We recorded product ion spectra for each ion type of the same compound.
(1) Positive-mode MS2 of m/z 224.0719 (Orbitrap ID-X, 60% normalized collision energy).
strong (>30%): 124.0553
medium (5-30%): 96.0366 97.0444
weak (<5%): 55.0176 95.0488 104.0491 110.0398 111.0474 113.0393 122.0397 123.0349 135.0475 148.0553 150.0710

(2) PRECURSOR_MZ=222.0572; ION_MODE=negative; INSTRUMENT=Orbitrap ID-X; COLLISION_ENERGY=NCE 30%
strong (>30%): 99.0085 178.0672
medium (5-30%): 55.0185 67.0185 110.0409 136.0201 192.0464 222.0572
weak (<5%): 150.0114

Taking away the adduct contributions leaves 223.0646 from 224.0719 as [M+H]+; 223.0645 from 222.0572 as [M-H]-.
MolecularFormula: C11H10FNO3. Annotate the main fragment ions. from the [M-H]- precursor, 192.0464 C10H7FNO2-; 178.0672 C10H9FNO-; 110.0409 C6H5FN-; 99.0085 C4H3O3-; 67.0185 C4H3O-. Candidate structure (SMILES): O=C(O)C1CC(=O)N(c2ccc(F)cc2)C1.
